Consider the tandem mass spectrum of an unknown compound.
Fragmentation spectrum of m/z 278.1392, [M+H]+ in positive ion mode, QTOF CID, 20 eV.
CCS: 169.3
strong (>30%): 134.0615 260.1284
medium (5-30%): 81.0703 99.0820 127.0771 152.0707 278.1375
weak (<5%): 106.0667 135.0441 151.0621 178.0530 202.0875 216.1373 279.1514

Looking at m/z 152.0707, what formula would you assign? C8H10NO2+
Neutral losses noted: H2O (water) to 260.1284
Molecular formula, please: C15H19NO4
Which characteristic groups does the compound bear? carboxylic acid, amide, benzene ring
Predicted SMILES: Cc1cc(NC(=O)C2CCOC(C)C2)ccc1C(=O)O
